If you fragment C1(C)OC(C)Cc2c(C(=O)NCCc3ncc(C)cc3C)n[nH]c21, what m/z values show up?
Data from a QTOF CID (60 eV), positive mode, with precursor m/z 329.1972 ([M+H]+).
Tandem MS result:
77.0390/12 C6H5+ | 79.0548/7 | 91.0546/4 C7H7+ | 106.0655/25 C7H8N+ | 122.0970/4 C8H12N+ | 134.0969/100 C9H12N+ | 135.0561/37 C7H7N2O+ | 179.0823/8 C9H11N2O2+
